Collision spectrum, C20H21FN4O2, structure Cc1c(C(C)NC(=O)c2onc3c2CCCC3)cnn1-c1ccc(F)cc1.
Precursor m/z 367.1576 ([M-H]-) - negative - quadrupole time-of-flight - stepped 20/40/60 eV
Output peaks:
0-5%: m/z 94.030 [C5H4NO-] / 120.046 [C7H6NO-]
5-30%: m/z 66.035 [C4H4N-] / 165.067 [C8H9N2O2-]
30-100%: m/z 122.061 [C7H8NO-] / 367.157 [C20H20FN4O2-]
CCS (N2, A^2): 197.8
